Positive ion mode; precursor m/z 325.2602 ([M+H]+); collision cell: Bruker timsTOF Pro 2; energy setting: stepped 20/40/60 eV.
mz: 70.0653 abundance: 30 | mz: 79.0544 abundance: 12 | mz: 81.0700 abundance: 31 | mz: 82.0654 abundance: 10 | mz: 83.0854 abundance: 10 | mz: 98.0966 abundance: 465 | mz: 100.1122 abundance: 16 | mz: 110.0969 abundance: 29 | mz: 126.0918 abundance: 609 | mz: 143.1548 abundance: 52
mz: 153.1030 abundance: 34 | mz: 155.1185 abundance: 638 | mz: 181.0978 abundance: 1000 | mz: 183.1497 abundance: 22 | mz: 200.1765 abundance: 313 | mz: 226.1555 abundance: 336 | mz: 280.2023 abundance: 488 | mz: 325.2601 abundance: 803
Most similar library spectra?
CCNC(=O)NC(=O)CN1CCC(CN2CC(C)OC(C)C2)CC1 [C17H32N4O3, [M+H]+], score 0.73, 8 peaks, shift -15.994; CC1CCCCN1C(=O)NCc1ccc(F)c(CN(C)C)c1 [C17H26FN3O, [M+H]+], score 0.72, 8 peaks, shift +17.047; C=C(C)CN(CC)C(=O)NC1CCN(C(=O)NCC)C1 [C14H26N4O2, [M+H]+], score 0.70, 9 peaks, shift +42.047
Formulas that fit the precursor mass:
C17H32N4O2 (+1.2 ppm), C14H33FN4O3 (-2.3 ppm), C13H28N10 (+9.5 ppm); 8 CHNOPSFCl formulas within 10 ppm
Formula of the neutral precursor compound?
C17H32N4O2
Can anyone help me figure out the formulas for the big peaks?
280.2023 C15H26N3O2+; 226.1555 C11H20N3O2+; 200.1765 C10H22N3O+; 181.0978 C9H13N2O2+; 155.1185 C8H15N2O+; 143.1548 C8H19N2+; 126.0918 C7H12NO+; 98.0966 C6H12N+
Can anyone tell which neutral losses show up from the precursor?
C2H7N (dimethylamine or ethylamine) to 280.2023
Degrees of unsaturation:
4
Substructure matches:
amide; tertiary amine; urea; piperidine
Structure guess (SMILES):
CN(C)CC1CCCCN1C(=O)CNC(=O)NC1CCCCC1
Identified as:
1-cyclohexyl-3-(2-{2-[(dimethylamino)methyl]piperidin-1-yl}-2-oxoethyl)urea
